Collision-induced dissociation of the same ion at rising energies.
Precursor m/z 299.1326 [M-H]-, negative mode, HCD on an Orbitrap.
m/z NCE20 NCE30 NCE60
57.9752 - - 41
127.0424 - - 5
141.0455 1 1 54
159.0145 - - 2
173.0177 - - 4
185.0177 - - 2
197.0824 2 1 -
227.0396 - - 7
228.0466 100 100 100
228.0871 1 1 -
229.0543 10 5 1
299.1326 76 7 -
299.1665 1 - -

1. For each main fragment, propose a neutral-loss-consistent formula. 229.0543 C11H9N4S-, 228.0466 C11H8N4S-
2. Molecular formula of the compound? C16H20N4S
3. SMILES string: CC(C)CCSc1nnc(-c2c[nH]c3ccccc23)n1C
